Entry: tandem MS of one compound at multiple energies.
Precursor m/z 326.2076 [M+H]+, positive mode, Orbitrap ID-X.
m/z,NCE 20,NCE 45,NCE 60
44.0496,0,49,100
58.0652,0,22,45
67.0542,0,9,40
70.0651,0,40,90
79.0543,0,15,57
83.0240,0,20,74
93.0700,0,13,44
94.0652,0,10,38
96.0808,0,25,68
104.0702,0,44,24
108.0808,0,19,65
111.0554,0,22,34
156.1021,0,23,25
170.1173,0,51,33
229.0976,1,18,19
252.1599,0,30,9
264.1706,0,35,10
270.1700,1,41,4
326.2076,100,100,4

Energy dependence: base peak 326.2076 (C16H28N3O4+) at low CE -> 44.0496 (C2H6N+) at high CE.
Can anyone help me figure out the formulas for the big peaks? 264.1706 C14H22N3O2+; 229.0976 C13H13N2O2+; 170.1173 C9H16NO2+; 156.1021 C8H14NO2+; 111.0554 C5H7N2O+; 108.0808 C7H10N+; 104.0702 C4H10NO2+; 96.0808 C6H10N+. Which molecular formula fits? C16H27N3O4. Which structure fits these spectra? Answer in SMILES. Cc1noc(C2CCCOC2C2CCN(CC(O)CO)CC2)n1.
